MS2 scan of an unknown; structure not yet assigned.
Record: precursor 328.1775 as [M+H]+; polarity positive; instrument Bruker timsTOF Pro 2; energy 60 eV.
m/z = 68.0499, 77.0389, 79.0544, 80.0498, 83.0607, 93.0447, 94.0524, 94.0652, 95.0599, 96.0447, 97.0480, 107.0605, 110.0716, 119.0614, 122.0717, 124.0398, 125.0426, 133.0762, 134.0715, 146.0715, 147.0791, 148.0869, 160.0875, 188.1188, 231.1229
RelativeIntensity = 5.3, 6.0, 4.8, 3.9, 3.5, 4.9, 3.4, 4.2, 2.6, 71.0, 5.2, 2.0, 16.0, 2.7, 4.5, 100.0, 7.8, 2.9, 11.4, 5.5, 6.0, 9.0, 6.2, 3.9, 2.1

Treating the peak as [M+H]+ leaves a neutral of 328.1775 - 1.0073 = 327.1702 Da.
Tolerance 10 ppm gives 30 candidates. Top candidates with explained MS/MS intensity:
C17H21N5O2 +2.1 ppm, 96%
C12H22ClN9 +4.8 ppm, 98%
C14H25N5O2S -8.2 ppm, 98%
Both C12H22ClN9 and C17H21N5O2 rationalize the MS/MS pattern to the same extent, and the correct formula is C17H21N5O2 (+2.1 ppm, RDBE 10).
Fragment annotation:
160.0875 C9H10N3+, loss of C8H12N2O2
148.0869 C8H10N3+, loss of C9H12N2O2
134.0715 C7H8N3+, loss of C10H14N2O2
124.0398 C6H6NO2+, loss of C11H16N4
110.0716 C5H8N3+, loss of C12H14N2O2
96.0447 C5H6NO+, loss of C12H16N4O
77.0389 C6H5+, loss of C11H17N5O2
The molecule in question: 3-(2-ethyl-1,3-oxazole-4-carbonyl)-8-(6-methylpyrimidin-4-yl)-3,8-diazabicyclo[3.2.1]octane (C17H21N5O2), SMILES CCc1nc(C(=O)N2CC3CCC(C2)N3c2cc(C)ncn2)co1.
